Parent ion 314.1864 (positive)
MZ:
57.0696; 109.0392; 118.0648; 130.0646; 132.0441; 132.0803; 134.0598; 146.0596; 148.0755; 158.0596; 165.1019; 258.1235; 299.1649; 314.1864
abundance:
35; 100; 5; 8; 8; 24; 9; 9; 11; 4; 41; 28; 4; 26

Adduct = [M+H]+
Formula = C18H23N3O2
Fragments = 258.1235 C14H16N3O2+; 165.1019 C9H13N2O+; 148.0755 C9H10NO+; 146.0596 C9H8NO+; 134.0598 C8H8NO+; 132.0803 C9H10N+; 109.0392 C5H5N2O+; 57.0696 C4H9+
Rdbe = 9
Smiles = Cn1nc(C(C)(C)C)cc1C(=O)N1CC(CO)c2ccccc21
Instrument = Orbitrap ID-X
Collision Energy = 45% (normalized)
